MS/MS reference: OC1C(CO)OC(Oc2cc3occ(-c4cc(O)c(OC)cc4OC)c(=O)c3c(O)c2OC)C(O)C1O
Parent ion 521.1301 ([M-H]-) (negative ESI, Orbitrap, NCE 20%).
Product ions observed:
strong (>30%): 359.0749
medium (5-30%): 89.0239 521.1288
weak (<5%): 343.0442
